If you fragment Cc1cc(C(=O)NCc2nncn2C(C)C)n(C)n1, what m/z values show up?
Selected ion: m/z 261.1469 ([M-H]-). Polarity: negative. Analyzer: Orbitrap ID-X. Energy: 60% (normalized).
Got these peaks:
- S [above 30% of base peak]: 83.0610, 54.0345, 41.9981
- M [5-30%]: 138.0669, 98.0356, 95.0358, 68.0249, 67.0297, 52.0188, 41.0141
- W [below 5%]: 95.0611
